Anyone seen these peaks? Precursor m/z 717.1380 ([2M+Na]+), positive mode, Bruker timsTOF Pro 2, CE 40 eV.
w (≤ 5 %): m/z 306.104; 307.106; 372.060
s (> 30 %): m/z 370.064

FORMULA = C16H14FN3O3S
